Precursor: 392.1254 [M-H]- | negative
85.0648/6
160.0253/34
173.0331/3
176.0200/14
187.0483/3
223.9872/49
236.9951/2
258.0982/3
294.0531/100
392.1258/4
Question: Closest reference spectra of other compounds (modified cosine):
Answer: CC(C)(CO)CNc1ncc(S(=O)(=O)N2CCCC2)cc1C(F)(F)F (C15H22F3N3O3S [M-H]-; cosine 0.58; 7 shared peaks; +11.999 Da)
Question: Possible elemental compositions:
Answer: C16H22F3N3O3S (-1.8 ppm), C24H24ClNS (+2.2 ppm), C9H22F3N9OS2 (-3.6 ppm); 139 CHNOPSFCl formulas within 10 ppm
Question: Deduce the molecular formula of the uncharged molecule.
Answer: C16H22F3N3O3S
Question: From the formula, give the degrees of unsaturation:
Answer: 6
Question: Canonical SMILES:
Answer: c1(C(F)(F)F)cc(S(=O)(=O)N2CCCC2)cnc1NCCC1(O)CCC1
Question: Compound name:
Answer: 1-(2-{[5-(pyrrolidine-1-sulfonyl)-3-(trifluoromethyl)pyridin-2-yl]amino}ethyl)cyclobutan-1-ol
Question: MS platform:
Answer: Bruker timsTOF Pro 2
Question: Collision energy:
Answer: 40 eV
Question: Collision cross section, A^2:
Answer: 187.1
